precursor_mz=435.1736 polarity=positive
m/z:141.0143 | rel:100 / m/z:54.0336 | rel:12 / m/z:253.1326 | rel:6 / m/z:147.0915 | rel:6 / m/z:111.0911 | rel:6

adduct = [M+H]+
formula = C23H20F2N6O
smiles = n1nc(-n2nc(C)c(C)c2C)ccc1Nc1ccc(NC(=O)c2c(F)cccc2F)cc1
instrument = Orbitrap ID-X
collision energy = NCE 60
